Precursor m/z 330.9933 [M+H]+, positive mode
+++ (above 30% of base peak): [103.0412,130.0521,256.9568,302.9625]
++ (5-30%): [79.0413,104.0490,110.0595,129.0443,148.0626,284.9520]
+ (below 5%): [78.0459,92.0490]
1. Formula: C11H11IN2O2
2. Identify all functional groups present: ester, pyridine, imidazole
3. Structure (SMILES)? CCOC(=O)c1nc2ccc(C)cn2c1I
4. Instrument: Orbitrap ID-X
5. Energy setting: 60% (normalized)
